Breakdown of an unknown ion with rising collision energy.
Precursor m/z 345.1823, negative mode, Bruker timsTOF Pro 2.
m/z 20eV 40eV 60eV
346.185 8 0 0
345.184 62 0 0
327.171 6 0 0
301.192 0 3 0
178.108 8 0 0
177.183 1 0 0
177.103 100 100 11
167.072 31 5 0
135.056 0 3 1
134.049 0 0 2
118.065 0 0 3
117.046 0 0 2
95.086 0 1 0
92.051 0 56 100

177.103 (C10H13N2O-) is most intense at low collision energy but is overtaken by 92.051 (C6H6N-) at high collision energy.
Q: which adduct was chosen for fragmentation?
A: [M-H]-
Q: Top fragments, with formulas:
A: 177.103 C10H13N2O-; 167.072 C9H11O3-; 92.051 C6H6N-
Q: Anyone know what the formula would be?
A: C19H26N2O4
Q: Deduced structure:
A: CC(C)NC(=O)c1ccc(NC(=O)CC2(C(=O)O)CCCCC2)cc1
